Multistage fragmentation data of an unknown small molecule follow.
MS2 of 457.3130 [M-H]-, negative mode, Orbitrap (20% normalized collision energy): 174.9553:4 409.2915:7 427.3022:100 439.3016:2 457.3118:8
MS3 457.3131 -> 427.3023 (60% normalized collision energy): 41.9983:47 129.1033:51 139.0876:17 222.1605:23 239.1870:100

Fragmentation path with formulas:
C21H41N6O5- -(CH2O)-> C20H39N6O4-
Formula	C21H42N6O5
Smiles	CC(C)CC(N)C(=O)NC(CO)C(=O)NC(CCCCN)C(=O)NC(CC(C)C)C(N)=O
Name	LSKL, Inhibitor of Thrombospondin (TSP-1)
